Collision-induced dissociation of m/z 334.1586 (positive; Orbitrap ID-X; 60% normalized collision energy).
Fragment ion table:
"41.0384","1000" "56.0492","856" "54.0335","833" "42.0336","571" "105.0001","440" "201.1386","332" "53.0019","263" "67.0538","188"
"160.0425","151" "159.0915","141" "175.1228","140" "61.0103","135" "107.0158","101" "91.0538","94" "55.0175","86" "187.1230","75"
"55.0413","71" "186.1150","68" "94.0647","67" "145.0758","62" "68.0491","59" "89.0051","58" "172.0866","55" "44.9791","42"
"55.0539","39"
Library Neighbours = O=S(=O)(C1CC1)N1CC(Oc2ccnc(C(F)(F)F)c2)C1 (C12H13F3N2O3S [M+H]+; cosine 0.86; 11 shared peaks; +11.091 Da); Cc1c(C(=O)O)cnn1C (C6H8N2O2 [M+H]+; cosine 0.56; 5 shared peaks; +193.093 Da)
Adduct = [M+H]+
Neutral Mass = 333.1511
Formula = C17H23N3O2S
Fragments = 105.0001 C3H5O2S+, 56.0492 C3H6N+, 54.0335 C3H4N+, 42.0336 C2H4N+, 41.0384 C3H5+
Groups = sulfonamide, benzene ring, imidazole
Smiles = CC(C)(C)c1nc2ccccc2n1C1CN(S(=O)(=O)C2CC2)C1
